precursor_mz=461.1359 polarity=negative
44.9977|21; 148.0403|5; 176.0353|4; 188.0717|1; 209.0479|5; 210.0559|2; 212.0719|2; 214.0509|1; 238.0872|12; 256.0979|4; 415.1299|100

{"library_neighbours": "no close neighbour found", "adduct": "[M+HCOO]-", "neutral_mass": "416.1372", "formula": "C24H20N2O5", "fragments": "415.1299 C24H19N2O5-; 238.0872 C15H12NO2-; 44.9977 CHO2-", "name": "N-(1,3-BENZODIOXOL-5-YLMETHYL)-10-ETHYL-11-OXO-10,11-DIHYDRODIBENZO[B,F][1,4]OXAZEPINE-8-CARBOXAMIDE", "smiles": "CCN1C(=O)c2ccccc2Oc2ccc(C(=O)NCc3ccc4c(c3)OCO4)cc21", "instrument": "Orbitrap ID-X, MSn scans merged into one pseudo-MS2", "collision_energy": "stepped or merged NCE 15/20/40/60"}
